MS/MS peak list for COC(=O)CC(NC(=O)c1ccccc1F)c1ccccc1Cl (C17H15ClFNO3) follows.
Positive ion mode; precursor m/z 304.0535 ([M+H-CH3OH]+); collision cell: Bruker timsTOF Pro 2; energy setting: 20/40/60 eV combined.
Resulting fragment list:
+++ (>30%) at m/z 123.0244 [C7H4FO+].
++ (5-30%) at m/z 95.0294 [C6H4F+], 101.0397, 102.0467 [C8H6+], 137.0155 [C8H6Cl+], 165.0089 [C9H6ClO+], 262.0431 [C14H10ClFNO+].
+ (<5%) at m/z 75.0222 [C6H3+].
